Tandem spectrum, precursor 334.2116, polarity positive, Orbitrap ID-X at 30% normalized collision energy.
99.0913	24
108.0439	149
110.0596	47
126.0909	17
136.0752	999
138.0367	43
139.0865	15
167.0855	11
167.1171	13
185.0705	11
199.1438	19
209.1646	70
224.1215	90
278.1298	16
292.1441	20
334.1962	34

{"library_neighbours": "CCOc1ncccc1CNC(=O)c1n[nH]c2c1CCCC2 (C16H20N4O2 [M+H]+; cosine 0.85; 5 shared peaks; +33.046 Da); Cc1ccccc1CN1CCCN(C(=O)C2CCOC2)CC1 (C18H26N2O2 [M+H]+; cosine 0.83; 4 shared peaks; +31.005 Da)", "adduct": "[M+H]+", "neutral_mass": "333.2052", "candidate_formulas": "C12H28N7O2P (+0.3 ppm), C13H27F4N3O2 (+1.2 ppm), C18H27N3O3 (-2.8 ppm), C16H26F3N3O (+4.6 ppm), C11H27N9OS (-4.8 ppm); 9 CHNOPSFCl formulas within 5 ppm", "formula": "C18H27N3O3", "fragments": "209.1646 C12H21N2O+; 136.0752 C8H10NO+; 108.0439 C6H6NO+", "smiles": "CCOc1ncccc1CN(C)C(=O)CC1CCN(C(C)=O)CC1", "name": "2-(1-ACETYLPIPERIDIN-4-YL)-N-[(2-ETHOXYPYRIDIN-3-YL)METHYL]-N-METHYLACETAMIDE"}
